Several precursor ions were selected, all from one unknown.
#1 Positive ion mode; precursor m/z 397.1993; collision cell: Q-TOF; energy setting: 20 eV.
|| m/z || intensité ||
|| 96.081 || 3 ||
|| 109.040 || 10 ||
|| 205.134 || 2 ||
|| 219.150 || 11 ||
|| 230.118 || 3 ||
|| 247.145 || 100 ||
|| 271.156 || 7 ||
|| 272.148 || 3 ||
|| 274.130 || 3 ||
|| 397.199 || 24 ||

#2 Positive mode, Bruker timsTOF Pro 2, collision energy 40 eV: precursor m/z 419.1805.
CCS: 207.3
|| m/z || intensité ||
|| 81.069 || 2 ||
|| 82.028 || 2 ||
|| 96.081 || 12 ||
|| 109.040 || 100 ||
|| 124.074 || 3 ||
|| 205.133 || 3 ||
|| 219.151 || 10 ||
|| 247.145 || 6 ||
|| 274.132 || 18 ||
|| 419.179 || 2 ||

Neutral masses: 396.1920 from 397.1993 as [M+H]+; 396.1913 from 419.1805 as [M+Na]+.
Question: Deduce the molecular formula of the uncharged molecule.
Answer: C20H24N6O3
Question: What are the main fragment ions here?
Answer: from the [M+H]+ precursor, 271.156 C15H19N4O+, 247.145 C14H19N2O2+, 230.118 C14H16NO2+, 219.150 C13H19N2O+, 109.040 C5H5N2O+
Question: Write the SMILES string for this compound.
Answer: Cn1cc(-c2nc(C3CCCCCN3C(=O)c3noc4c3CCCC4)no2)cn1
